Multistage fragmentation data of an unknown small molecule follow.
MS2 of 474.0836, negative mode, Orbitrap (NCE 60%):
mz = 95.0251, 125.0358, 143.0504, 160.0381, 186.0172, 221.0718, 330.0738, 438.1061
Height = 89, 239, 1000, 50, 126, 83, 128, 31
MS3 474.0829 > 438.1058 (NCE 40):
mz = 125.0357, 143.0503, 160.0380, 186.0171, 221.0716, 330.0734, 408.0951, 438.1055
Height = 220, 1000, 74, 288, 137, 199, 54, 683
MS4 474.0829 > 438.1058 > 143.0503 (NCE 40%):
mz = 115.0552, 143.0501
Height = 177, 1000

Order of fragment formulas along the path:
C23H16ClF3N3O3- -(ClH)-> C23H15F3N3O3- -(C13H8F3N3O2)-> C10H7O-
Q: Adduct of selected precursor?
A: [M+Cl]-
Q: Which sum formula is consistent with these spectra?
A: C23H16F3N3O3
Q: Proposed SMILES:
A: O=C(Nc1cccc(C(F)(F)F)c1)c1cccc2cc(Oc3cc(CO)ncn3)ccc12
